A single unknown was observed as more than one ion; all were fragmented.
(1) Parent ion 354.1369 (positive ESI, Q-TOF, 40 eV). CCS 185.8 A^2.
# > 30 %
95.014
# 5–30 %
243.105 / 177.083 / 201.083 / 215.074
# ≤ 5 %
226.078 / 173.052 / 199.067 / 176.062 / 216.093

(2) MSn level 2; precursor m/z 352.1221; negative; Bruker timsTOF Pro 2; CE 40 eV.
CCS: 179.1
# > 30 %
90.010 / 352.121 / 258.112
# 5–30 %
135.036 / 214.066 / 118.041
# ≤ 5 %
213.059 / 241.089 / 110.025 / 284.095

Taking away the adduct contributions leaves 353.1296 from 354.1369 as [M+H]+; 353.1294 from 352.1221 as [M-H]-.
- Which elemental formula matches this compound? C18H16FN5O2
- Fragment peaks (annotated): from the [M-H]- precursor, 241.089 C13H10FN4-, 213.059 C11H6FN4-, 118.041 C6H4N3-, 110.025 C5H4NO2-, 90.010 C4N3-
- Write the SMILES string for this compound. N#Cc1c(CCCNC(=O)c2ccoc2)nn(-c2ccc(F)cc2)c1N
